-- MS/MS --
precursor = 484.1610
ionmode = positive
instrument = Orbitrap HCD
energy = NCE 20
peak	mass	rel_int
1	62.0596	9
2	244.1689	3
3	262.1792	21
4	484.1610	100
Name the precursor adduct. [M]+. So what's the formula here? C26H30NO4S2+. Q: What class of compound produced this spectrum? Organoheterocyclic compounds / Quinuclidines. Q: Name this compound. Aclidinium. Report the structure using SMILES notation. O=C(OC1C[N+]2(CCCOc3ccccc3)CCC1CC2)C(O)(c1cccs1)c1cccs1.
